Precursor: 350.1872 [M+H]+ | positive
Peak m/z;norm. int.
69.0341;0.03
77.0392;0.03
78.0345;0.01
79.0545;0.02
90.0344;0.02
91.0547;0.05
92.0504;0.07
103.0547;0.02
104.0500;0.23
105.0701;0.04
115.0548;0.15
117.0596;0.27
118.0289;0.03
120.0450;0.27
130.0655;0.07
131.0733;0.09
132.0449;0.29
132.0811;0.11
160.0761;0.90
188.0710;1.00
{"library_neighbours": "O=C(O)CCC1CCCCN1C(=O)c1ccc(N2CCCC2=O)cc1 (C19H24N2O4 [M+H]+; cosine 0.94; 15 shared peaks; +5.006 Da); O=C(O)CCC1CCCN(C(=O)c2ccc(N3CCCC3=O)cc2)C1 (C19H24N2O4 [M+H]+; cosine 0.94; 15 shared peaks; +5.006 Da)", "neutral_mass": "349.1790", "formula": "C21H23N3O2", "groups": "amide; lactam; benzene ring; pyridine; piperidine", "smiles": "O=C(c1ccc(N2CCCC2=O)cc1)N1CCC(c2ccccn2)CC1", "instrument": "Bruker timsTOF Pro 2", "collision_energy": "60 eV", "ccs": "189.1"}
